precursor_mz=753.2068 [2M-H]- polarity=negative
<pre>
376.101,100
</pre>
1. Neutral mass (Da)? 377.1075
2. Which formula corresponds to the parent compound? C19H17F2NO5
3. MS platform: Bruker timsTOF Pro 2
4. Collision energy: 20 eV
5. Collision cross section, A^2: 271.6
